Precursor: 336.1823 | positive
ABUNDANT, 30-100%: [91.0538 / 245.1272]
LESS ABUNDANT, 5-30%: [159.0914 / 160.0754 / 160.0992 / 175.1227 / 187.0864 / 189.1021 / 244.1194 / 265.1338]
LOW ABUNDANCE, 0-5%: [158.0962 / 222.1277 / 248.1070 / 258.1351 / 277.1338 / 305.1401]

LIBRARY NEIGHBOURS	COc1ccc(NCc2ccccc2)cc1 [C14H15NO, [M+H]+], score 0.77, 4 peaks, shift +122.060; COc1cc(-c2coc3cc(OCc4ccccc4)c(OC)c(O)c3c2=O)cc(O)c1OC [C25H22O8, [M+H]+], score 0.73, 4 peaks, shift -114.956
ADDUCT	[M+H]+
NEUTRAL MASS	335.1746
FORMULA	C19H21N5O
PRECURSOR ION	C19H22N5O+
FRAGMENTS	305.1401 C18H17N4O+, 245.1272 C12H15N5O+, 244.1194 C12H14N5O+, 91.0538 C7H7+
GROUPS	amide, aniline nitrogen, benzene ring
SMILES	Cc1ccc(Nc2n[nH]nc2C(=O)N(C)Cc2ccccc2)cc1C
INSTRUMENT	Orbitrap ID-X
COLLISION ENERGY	NCE 30%
